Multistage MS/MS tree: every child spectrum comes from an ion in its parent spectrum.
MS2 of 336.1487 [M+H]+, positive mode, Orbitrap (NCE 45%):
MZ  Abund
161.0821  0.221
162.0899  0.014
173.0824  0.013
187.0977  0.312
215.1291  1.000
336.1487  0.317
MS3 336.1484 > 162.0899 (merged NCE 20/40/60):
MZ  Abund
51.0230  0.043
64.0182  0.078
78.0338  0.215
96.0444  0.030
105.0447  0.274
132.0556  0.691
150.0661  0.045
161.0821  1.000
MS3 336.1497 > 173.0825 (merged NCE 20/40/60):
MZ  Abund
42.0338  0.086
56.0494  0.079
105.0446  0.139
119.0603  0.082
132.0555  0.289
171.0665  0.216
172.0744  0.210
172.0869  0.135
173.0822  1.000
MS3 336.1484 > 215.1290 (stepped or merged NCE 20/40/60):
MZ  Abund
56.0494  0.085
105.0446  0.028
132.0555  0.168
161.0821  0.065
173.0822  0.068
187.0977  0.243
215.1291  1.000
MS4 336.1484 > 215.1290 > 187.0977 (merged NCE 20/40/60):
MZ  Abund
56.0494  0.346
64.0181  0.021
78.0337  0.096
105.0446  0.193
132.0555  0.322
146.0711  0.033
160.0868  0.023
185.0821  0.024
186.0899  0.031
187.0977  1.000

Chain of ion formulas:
C15H22N5O2S+ -(C7H12NO2S)-> C8H10N4+
C15H22N5O2S+ -(C6H13NO2S)-> C9H9N4+
C15H22N5O2S+ -(C3H7NO2S)-> C12H15N4+ -(C2H4)-> C10H11N4+
Formula	C15H21N5O2S
Smiles	Cn1ccc2c(N3CCCC(NS(=O)(=O)C4CC4)C3)ncnc21
